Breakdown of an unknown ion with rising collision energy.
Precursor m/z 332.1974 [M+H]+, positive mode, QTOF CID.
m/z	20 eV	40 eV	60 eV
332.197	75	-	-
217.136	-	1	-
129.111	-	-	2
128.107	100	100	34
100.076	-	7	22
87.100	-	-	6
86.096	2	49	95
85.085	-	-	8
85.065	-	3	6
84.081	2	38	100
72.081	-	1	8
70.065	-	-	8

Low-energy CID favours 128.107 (C7H14NO+), whereas high-energy CID favours 84.081 (C5H10N+).
{"fragments": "128.107 C7H14NO+; 100.076 C5H10NO+; 86.096 C5H12N+; 84.081 C5H10N+", "formula": "C18H25N3O3", "smiles": "CC1CN(CC(=O)Nc2ccccc2N2CCCC2=O)CCCO1"}
